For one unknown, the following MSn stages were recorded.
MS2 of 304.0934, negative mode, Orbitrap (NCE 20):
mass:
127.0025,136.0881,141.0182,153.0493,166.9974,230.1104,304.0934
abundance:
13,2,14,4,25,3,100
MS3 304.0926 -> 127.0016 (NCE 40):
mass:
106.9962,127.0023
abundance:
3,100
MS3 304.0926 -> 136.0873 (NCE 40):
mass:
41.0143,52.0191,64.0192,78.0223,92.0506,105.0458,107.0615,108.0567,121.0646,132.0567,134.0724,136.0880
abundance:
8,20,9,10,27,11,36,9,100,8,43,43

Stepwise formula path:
C15H15FN3OS- -(C9H11N3O)-> C6H4FS-
C15H15FN3OS- -(C8H5FOS)-> C7H10N3-
- Which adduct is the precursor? [M-H]-
- Predicted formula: C15H16FN3OS
- What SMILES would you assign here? C1CCc2c1nn(C)c2NC(=O)CSc1ccc(F)cc1
